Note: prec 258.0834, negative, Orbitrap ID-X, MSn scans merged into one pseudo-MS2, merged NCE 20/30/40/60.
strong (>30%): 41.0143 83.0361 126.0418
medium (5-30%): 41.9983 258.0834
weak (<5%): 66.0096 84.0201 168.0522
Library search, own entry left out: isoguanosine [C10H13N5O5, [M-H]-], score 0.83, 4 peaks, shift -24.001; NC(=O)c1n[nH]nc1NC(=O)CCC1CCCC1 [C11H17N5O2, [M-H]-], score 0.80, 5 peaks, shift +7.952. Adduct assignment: [M-H]-. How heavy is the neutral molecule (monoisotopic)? 259.0917. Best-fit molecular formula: C8H13N5O5. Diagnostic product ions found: 41.9983 = cyanate. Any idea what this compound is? 6-Amino-5-azacytidine. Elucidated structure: Nc1nc(N)n(C2OC(CO)C(O)C2O)c(=O)n1.
